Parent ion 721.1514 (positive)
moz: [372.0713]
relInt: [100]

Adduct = [2M+Na]+
Neutral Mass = 349.0809
Formula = C15H13F2N5OS
Instrument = Bruker timsTOF Pro 2
Collision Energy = 40 eV
Ccs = 262.1
